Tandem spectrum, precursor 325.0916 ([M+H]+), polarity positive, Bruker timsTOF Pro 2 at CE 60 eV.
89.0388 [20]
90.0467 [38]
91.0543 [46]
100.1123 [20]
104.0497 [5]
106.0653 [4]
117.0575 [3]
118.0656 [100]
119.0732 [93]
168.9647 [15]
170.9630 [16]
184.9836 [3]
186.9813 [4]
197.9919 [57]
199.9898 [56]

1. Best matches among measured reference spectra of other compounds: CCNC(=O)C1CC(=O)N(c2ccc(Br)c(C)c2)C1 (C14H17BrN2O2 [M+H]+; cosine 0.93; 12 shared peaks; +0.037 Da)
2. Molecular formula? C15H21BrN2O
3. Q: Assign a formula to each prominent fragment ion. 197.9919 C8H9BrN+, 168.9647 C7H6Br+, 119.0732 C8H9N+, 118.0656 C8H8N+, 100.1123 C6H14N+, 91.0543 C7H7+, 90.0467 C7H6+, 89.0388 C7H5+
4. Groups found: amide; aniline nitrogen; benzene ring; aryl bromide
5. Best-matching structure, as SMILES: N1(C(=O)CNc2ccc(Br)c(C)c2)CCCCCC1
